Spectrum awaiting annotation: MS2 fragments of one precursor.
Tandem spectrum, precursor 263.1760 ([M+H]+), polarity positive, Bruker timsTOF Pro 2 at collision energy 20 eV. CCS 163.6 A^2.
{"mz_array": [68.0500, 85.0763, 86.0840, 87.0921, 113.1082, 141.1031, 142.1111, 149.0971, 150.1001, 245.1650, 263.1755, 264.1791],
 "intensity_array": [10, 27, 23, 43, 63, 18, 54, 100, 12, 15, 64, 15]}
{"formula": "C15H22N2O2", "smiles": "C(C)(Oc1ccc(C)cc1C)C(=O)N1CCNCC1"}
